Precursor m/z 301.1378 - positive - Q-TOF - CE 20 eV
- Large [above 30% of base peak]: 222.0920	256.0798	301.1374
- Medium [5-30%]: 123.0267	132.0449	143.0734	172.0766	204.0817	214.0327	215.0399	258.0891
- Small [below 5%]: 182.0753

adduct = [M+H]+
formula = C17H20N2OS
smiles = CN(C)Cc1cccc(NC(=O)c2sccc2C2CC2)c1
